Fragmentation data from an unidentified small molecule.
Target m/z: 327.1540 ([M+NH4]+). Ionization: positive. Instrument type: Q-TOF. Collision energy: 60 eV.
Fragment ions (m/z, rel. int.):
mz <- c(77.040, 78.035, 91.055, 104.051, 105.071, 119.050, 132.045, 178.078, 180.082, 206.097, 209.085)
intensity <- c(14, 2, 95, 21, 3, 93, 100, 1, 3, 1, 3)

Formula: C15H19NO6
Smiles: COc1cccc(OC)c1CC(=O)N1CCOC(C(=O)O)C1
